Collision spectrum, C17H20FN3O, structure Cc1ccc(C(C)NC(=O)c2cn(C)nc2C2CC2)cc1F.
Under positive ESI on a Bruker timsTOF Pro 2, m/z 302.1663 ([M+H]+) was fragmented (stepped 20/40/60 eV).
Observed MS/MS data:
80.0505;5
91.0549;26
94.0657;5
95.0624;4
109.0450;8
115.0549;46
117.0704;25
121.0769;11
123.0925;5
135.0610;8
137.0769;100
138.0735;17
138.1033;4
149.0716;39
166.0982;75
302.1668;6
CCS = 172.2
